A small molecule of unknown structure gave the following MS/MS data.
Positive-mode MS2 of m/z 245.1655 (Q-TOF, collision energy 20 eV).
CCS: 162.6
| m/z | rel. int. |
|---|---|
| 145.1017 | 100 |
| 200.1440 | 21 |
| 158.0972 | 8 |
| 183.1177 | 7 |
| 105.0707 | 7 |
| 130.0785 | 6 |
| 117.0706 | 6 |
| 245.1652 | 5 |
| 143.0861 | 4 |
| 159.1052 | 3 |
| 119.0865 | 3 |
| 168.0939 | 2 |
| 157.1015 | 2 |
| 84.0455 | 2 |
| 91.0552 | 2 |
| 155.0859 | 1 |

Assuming [M+H]+, subtracting the adduct gives 245.1655 - 1.0073 = 244.1582 Da for the neutral.
There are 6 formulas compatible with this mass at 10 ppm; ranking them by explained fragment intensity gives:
C15H20N2O +2.7 ppm, 100%
C8H17FN8 +9.0 ppm, 83%
C12H21FN2O2 -2.0 ppm, 5%
C13H25O2P -4.1 ppm, 0%
C14H25ClO -4.8 ppm, 0%
Only C15H20N2O explains m/z 200.1440, assigning it to C14H18N+; C8H17FN8 does not.
C15H20N2O is favoured by the fragmentation data (+2.7 ppm; RDBE 7).
Taking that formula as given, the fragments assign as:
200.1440 C14H18N+, loss of formamide (or NH3 + CO) (CH3NO)
183.1177 C14H15+, loss of CH6N2O
158.0972 C11H12N+, loss of C4H9NO
145.1017 C11H13+, loss of C4H8N2O
105.0707 C8H9+, loss of C7H12N2O
Bond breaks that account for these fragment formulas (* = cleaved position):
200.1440 *C1(NC2CC(c3ccc(C)cc3)C2)CC1
158.0972 *NC1CC(c2ccc(C)cc2)C1
145.1017 *C1CC(c2ccc(C)cc2)C1
105.0707 *C(*)c1ccc(C)cc1
It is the C15H20N2O compound drawn as c1cc(C)ccc1C1CC(NC2(C(N)=O)CC2)C1.
